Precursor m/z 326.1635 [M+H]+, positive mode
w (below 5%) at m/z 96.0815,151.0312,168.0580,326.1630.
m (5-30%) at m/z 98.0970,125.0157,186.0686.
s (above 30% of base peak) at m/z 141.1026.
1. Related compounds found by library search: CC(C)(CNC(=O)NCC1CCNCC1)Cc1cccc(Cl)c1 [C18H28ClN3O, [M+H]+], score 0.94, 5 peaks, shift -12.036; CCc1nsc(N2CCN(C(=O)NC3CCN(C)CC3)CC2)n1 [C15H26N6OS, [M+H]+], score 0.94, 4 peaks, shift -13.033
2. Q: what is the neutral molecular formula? C16H24ClN3O2
3. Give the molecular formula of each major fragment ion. 186.0686 C9H13ClNO+, 141.1026 C7H13N2O+, 125.0157 C7H6Cl+, 98.0970 C6H12N+
4. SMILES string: O=C(NCC(O)Cc1cccc(Cl)c1)NCC1CCNCC1
5. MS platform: Bruker timsTOF Pro 2
6. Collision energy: 20/40/60 eV combined
7. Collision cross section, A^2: 179.1
